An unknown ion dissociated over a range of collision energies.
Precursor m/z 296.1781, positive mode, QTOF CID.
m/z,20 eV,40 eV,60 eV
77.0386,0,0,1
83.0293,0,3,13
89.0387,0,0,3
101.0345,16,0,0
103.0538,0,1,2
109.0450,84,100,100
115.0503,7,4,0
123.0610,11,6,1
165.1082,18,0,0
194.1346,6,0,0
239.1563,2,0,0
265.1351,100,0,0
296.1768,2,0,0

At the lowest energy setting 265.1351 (C14H18FN2O2+) is the base peak; at the highest, 109.0450 (C7H6F+) is.
1. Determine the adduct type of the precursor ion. [M+H]+
2. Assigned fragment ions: 265.1351 C14H18FN2O2+, 165.1082 C11H14F+, 123.0610 C8H8F+, 109.0450 C7H6F+, 101.0345 C3H5N2O2+
3. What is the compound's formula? C15H22FN3O2
4. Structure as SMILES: CNC(=O)NC(=O)CNC(Cc1ccc(F)cc1)C(C)C
